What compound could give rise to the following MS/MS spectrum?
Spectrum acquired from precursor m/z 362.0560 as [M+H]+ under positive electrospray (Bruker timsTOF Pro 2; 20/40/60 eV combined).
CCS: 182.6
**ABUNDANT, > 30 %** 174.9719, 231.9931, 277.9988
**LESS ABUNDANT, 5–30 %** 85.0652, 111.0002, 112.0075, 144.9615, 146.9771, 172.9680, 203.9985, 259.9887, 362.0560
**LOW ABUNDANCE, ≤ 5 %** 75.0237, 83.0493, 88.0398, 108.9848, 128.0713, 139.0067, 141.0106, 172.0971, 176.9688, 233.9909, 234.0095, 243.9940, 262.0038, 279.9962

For [M+H]+ the neutral molecule weighs 362.0560 - 1.0073 = 361.0487.
132 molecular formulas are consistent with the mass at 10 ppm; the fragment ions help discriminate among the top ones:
C15H17Cl2NO5 +1.0 ppm, 97%
C14H17ClNO6P +1.4 ppm, 97%
C12H19ClF2NO3PS +2.0 ppm, 100%
C10H18F2N3O3PS2 -2.2 ppm, 93%
Parsimony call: C15H17Cl2NO5 (+1.0 ppm, RDBE 7) beats C12H19ClF2NO3PS, which covers the fragments equally but needs more heteroatom kinds.
Peak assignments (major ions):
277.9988 C10H10Cl2NO4+, loss of C5H8O
259.9887 C10H8Cl2NO3+, loss of C5H10O2
231.9931 C9H8Cl2NO2+, loss of C6H10O3
174.9719 C7H5Cl2O+, loss of C8H13NO4
111.0002 C6H4Cl+, loss of C9H14ClNO5
What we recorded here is 2-[2-(2,4-dichlorophenoxy)-N-(oxan-4-yl)acetamido]acetic acid, with formula C15H17Cl2NO5 and SMILES O=C(O)CN(C(=O)COc1ccc(Cl)cc1Cl)C1CCOCC1.
